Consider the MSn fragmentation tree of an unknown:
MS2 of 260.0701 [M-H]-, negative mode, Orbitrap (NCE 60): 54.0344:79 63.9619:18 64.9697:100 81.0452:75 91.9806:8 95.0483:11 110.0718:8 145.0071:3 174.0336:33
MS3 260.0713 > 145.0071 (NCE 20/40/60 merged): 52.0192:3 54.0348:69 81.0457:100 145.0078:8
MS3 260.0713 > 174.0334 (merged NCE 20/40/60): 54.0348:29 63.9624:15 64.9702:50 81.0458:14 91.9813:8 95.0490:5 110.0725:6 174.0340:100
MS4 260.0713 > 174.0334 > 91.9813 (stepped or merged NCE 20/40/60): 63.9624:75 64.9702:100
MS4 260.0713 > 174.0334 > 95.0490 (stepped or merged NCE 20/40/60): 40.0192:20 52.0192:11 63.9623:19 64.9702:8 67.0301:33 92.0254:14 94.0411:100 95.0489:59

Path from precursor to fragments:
C9H14N3O4S- -(C5H9NO2)-> C4H5N2O2S-
C9H14N3O4S- -(C4H6O2)-> C5H8N3O2S- -(C4H6N2)-> CH2NO2S-
Question: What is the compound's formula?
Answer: C9H15N3O4S
Question: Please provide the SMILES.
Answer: CN(C(C)(C)C(=O)O)S(=O)(=O)c1ccnn1C
